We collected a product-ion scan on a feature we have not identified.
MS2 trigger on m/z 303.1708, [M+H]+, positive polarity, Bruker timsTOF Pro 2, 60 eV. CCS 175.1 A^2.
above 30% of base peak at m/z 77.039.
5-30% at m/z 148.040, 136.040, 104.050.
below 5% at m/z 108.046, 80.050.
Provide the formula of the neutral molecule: C17H22N2O3. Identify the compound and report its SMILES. c1ccc2c(c1)oc(=O)n2CCC(=O)NC1CCCCC1C. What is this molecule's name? N-(2-methylcyclohexyl)-3-(2-oxo-2,3-dihydro-1,3-benzoxazol-3-yl)propanamide.
